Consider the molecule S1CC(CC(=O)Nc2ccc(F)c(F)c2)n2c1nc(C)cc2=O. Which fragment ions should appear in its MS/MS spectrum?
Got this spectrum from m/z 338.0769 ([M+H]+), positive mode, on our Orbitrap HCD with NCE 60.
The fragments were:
- High: 196.0565 [C10H8F2NO+]	181.0427 [C8H9N2OS+]	168.0616 [C9H8F2N+]	140.0303 [C7H4F2N+]	122.0596
- Mid: 153.0380	148.0553 [C9H7FN+]	143.0270 [C5H7N2OS+]	141.0507	126.0003 [C5H4NOS+]	94.0647	84.0440 [C4H6NO+]
